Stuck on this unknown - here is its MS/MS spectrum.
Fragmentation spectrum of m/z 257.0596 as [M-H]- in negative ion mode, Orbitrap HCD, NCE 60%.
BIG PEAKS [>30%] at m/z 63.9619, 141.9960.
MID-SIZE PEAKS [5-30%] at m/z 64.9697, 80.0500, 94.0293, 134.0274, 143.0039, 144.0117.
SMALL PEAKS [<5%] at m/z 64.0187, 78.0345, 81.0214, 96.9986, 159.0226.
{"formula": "C10H14N2O4S", "smiles": "Cn1cc(S(=O)(=O)N2CCCC2)cc1C(=O)O"}
